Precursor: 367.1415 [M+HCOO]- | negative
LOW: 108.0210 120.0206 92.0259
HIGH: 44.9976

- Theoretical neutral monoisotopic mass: 322.1430
- Determine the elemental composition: C18H18N4O2
- Deduce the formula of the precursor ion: C19H19N4O4-
- What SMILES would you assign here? COc1ccc(C(=O)NCc2cncc(-c3cnn(C)c3)c2)cc1
- MS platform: Orbitrap ID-X
- Energy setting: 60% (normalized)
